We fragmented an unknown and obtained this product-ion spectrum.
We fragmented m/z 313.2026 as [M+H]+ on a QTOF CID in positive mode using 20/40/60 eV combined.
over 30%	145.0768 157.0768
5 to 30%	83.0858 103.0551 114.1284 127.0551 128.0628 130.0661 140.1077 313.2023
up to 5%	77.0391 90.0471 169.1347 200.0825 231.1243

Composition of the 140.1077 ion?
C8H14NO+
Any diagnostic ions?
77.0391 = phenyl
Top-ranked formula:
C18H24N4O
Rings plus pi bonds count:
9
Molecular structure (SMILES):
CN(C(=O)NCc1ccc(-n2cccn2)cc1)C1CCCCC1
